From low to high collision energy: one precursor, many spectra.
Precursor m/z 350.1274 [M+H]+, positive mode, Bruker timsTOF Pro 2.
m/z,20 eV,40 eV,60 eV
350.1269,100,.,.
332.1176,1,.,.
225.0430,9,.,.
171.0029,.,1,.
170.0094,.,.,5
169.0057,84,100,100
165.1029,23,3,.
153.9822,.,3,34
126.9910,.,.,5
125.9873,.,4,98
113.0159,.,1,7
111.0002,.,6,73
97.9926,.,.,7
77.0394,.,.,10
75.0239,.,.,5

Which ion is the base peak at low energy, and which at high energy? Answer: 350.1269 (C17H21ClN3O3+) and 169.0057 (C8H6ClO2+), respectively.
- For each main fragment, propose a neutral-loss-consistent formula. 169.0057 C8H6ClO2+; 165.1029 C9H13N2O+; 111.0002 C6H4Cl+; 77.0394 C6H5+
- What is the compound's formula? C17H20ClN3O3
- Which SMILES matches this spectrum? c1(C)nnc(CC2CCC(NC(=O)c3cc(Cl)ccc3OC)C2)o1
